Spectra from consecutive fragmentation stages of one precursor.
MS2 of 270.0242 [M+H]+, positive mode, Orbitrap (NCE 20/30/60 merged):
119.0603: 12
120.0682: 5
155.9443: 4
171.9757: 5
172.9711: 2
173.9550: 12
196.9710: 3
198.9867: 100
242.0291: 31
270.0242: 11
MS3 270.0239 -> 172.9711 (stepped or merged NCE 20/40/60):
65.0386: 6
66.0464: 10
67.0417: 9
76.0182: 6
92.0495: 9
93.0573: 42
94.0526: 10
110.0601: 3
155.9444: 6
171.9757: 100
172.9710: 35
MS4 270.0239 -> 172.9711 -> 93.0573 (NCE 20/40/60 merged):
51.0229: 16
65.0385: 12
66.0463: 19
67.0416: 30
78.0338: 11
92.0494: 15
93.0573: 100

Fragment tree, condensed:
C10H13BrN3O+ -(C5H7NO)-> C5H6BrN2+
{"formula": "C10H12BrN3O", "smiles": "CC1C(=O)NCCN1c1ccc(Br)cn1"}
